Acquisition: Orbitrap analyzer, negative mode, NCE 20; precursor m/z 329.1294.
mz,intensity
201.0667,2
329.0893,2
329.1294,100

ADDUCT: [M-H]-
NEUTRAL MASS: 330.1368
FORMULA: C21H18N2O2
SMILES: CN1C(=O)CCc2cc(NC(=O)c3cccc4ccccc34)ccc21
